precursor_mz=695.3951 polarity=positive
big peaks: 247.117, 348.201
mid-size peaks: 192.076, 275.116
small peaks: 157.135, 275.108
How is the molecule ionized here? [2M+H]+. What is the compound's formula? C15H24F3N5O. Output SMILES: CC(NCc1nnc2n1CC(C(F)(F)F)CC2)C(=O)NC(C)(C)C. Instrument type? Bruker timsTOF Pro 2. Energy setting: stepped 20/40/60 eV.
